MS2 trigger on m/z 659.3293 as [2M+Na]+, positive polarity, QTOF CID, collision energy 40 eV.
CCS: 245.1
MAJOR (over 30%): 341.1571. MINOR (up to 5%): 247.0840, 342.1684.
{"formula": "C16H22N4O3", "groups": "amide, piperazine", "smiles": "CC1(C)CN(C(=O)C2CC2)CCN1C(=O)c1cc(C(N)=O)c[nH]1"}
